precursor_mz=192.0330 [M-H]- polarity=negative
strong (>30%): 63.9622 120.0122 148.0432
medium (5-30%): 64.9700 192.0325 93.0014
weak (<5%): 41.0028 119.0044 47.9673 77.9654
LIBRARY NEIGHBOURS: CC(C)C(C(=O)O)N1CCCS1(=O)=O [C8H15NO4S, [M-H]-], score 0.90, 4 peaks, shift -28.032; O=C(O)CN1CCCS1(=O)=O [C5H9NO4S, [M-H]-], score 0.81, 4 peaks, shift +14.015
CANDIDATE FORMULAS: C7H4FN5O (+1.5 ppm), C9H8ClN3 (-2.1 ppm), C6H11NO4S (-3.1 ppm); 4 CHNOPSFCl formulas within 5 ppm
FORMULA: C6H11NO4S
RDBE: 2
GROUPS: carboxylic acid, sulfonamide
SMILES: CCS(=O)(=O)N1CC(C(=O)O)C1
INSTRUMENT: Orbitrap ID-X, MSn scans merged into one pseudo-MS2
COLLISION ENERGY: stepped or merged NCE 15/20/40/60
